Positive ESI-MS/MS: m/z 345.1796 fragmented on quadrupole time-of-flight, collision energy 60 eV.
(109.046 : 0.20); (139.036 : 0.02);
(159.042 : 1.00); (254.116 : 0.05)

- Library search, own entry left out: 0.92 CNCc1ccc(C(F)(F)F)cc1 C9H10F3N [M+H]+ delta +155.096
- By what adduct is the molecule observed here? [M+H]+
- Elemental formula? C17H23F3N2O2
- Name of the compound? 2-(3-hydroxy-1-{[2-(trifluoromethyl)phenyl]methyl}piperidin-3-yl)-N,N-dimethylacetamide
- Proposed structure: CN(C)C(=O)CC1(O)CCCN(Cc2ccccc2C(F)(F)F)C1
